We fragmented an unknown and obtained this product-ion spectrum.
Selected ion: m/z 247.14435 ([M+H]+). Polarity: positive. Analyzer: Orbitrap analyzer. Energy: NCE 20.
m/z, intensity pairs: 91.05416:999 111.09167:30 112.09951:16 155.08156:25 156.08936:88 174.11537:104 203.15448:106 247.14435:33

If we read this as [M+H]+, the neutral should be 247.14435 - 1.0073 = 246.1371 Da.
Only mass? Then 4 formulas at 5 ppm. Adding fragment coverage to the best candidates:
C14H18N2O2 +1.0 ppm, 100%
C7H18N8S -1.8 ppm, 76%
C11H19FN2O3 -3.6 ppm, 12%
C9H19ClN6 +4.5 ppm, 3%
Evidence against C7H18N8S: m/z 203.15448 is matched only by C13H19N2+ from C14H18N2O2.
Best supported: C14H18N2O2, mass error +1.0 ppm, RDBE 7.
Identify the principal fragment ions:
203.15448 C13H19N2+, loss of carbon dioxide (CO2)
174.11537 C11H14N2+, loss of C3H5O2
156.08936 C7H12N2O2+, loss of C7H7
111.09167 C6H11N2+, loss of C8H8O2
91.05416 C7H7+, loss of C7H12N2O2; benzyl/tropylium
Interpreted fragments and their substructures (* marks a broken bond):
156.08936 *OC(=O)N1CCNCC12CC2
111.09167 *N1CCNCC12CC2
91.05416 *Cc1ccccc1
Final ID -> O=C(OCc1ccccc1)N1CCNCC12CC2 | C14H18N2O2
